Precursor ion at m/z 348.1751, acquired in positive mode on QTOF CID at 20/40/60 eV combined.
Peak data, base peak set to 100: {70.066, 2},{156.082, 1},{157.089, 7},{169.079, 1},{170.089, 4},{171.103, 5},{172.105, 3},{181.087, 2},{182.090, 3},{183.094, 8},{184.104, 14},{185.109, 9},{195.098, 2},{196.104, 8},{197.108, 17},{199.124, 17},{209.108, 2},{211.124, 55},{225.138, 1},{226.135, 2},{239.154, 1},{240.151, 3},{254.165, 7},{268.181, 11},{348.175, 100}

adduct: [M+H]+
neutral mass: 347.1667
precursor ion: C18H26N3O2S+
fragments: 211.124 C14H15N2+; 199.124 C13H15N2+; 197.108 C13H13N2+
formula: C18H25N3O2S
rdbe: 8
groups: aniline nitrogen; sulfonamide; benzene ring; pyridine; piperidine
smiles: c1ccc2c(N3CCC(N(C)S(C)(=O)=O)CC3)c(C)cnc2c1C
